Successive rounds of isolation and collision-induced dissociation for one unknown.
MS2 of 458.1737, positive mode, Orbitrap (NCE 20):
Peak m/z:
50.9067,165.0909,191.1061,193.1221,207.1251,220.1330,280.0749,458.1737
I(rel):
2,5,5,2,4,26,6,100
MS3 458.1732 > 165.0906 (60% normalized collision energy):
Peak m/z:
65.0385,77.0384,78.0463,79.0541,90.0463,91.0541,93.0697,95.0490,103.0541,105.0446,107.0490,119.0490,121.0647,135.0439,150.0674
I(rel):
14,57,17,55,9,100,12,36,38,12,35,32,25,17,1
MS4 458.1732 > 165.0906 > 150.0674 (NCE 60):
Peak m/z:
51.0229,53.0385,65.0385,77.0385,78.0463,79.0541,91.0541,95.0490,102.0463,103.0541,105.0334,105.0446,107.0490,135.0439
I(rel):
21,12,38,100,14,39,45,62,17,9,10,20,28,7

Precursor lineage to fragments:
C23H28N3O5S+ -(C13H15N3O3S)-> C10H13O2+ -(CH3)-> C9H10O2+
- Adduct: [M+H]+
- Candidate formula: C23H27N3O5S
- SMILES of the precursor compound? CCOC(=O)c1sc2nc(CN3CCc4cc(OC)c(OC)cc4C3C)[nH]c(=O)c2c1C
